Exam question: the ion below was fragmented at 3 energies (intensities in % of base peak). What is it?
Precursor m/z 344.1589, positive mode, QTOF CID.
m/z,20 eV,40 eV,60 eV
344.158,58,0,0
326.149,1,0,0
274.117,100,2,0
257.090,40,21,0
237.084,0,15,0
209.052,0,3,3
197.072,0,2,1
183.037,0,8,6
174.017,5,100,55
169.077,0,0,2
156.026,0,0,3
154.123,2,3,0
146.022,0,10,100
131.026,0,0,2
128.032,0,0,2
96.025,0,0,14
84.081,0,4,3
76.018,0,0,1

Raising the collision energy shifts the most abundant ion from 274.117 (C12H15F3N3O+) to 146.022 (C6H3F3N+).
Which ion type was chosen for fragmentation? [M+H]+. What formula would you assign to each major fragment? 274.117 C12H15F3N3O+; 257.090 C12H12F3N2O+; 237.084 C12H11F2N2O+; 174.017 C7H3F3NO+; 146.022 C6H3F3N+. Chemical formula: C16H20F3N3O2. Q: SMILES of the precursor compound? CC(C)C(=O)NC1CCCN(C(=O)c2cccnc2C(F)(F)F)C1.
